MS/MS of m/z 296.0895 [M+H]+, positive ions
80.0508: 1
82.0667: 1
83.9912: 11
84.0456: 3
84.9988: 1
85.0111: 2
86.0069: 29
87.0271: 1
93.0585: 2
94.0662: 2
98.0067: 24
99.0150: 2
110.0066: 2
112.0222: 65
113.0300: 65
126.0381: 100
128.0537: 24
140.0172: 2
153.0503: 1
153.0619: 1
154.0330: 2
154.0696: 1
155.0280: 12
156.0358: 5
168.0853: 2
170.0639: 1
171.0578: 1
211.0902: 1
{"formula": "C13H17N3OS2", "smiles": "CC(C)c1ncc(C(=O)NC(C)(C)c2nccs2)s1", "instrument": "Bruker timsTOF Pro 2", "collision_energy": "60 eV", "ccs": "172.1"}
